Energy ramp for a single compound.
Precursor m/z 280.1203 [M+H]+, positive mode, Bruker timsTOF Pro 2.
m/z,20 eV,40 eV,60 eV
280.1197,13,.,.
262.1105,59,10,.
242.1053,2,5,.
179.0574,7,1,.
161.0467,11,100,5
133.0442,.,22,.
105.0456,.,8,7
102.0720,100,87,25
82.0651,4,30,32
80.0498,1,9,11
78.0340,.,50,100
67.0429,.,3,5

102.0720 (C5H9FN+) rules the low-energy spectrum, and 78.0340 (C5H4N+) rules the high-energy one.
Elemental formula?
C12H14FN5O2
Proposed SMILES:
Cn1nnc2c(C(=O)N3CC(F)CC3CO)ccnc21
